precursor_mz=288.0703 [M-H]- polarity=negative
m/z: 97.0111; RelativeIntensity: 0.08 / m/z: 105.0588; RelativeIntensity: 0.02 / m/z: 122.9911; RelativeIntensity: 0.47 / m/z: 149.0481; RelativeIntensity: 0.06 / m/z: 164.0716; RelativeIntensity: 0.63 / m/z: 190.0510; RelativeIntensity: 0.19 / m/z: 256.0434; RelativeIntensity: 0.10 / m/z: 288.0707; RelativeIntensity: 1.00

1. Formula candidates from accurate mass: C7H17ClFN5O2S (+0.1 ppm), C15H15NO3S (+1.1 ppm), C10H18F3NOS2 (-2.1 ppm), C14H18Cl2FN (-8.5 ppm); 38 CHNOPSFCl formulas within 10 ppm
2. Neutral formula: C15H15NO3S
3. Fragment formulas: 256.0434 C14H10NO2S-; 190.0510 C10H8NO3-; 164.0716 C9H10NO2-; 149.0481 C8H7NO2-; 122.9911 C6H3OS-; 97.0111 C5H5S-
4. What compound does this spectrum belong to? methyl 4-methyl-3-[2-(thiophen-3-yl)acetamido]benzoate
5. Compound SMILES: COC(=O)c1ccc(C)c(NC(=O)Cc2ccsc2)c1
6. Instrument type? Bruker timsTOF Pro 2
7. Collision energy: 20 eV
8. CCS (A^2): 171.9
